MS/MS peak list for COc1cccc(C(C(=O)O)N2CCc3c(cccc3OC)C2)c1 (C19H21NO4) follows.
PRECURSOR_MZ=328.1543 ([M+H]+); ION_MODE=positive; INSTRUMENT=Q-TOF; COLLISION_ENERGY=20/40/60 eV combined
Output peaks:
strong (>30%): 109.0652 [C7H9O+] 162.0917 [C10H12NO+] 164.1074 [C10H14NO+] 165.0550 [C9H9O3+] 328.1550 [C19H22NO4+]
medium (5-30%): 77.0391 [C6H5+] 94.0417 [C6H6O+] 282.1494 [C18H20NO2+]
CCS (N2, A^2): 178.8
